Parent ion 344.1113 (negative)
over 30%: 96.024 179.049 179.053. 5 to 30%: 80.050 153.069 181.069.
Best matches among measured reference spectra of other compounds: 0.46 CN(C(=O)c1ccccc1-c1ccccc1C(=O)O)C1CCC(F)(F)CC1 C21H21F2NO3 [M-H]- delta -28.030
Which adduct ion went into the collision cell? [M-H]-
What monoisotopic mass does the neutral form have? 345.1176
Candidate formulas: C22H19NOS (-0.5 ppm), C13H25ClFNO4S (+2.6 ppm), C19H17F2NO3 (+2.7 ppm), C11H16FN7O5 (-3.2 ppm), C12H14F3N7O2 (+7.2 ppm); 68 CHNOPSFCl formulas within 10 ppm
Neutral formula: C19H17F2NO3
What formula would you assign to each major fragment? 179.049 C13H7O-; 153.069 C12H9-; 80.050 C5H6N-
Which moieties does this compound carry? carboxylic acid; amide; benzene ring; piperidine
Enter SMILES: O=C(O)c1ccccc1-c1ccccc1C(=O)N1CCCC(F)(F)C1
MS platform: Bruker timsTOF Pro 2
Which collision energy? 60 eV
CCS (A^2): 175.3
